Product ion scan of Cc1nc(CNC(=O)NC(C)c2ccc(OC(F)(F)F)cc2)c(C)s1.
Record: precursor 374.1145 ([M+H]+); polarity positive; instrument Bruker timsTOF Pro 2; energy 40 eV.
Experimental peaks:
126.0377   100 C6H8NS+ / 85.0108   20 / 189.0530   13 C9H8F3O+ / 103.0543   5 C8H7+ / 128.0334   5 / 143.0643   3 C6H11N2S+
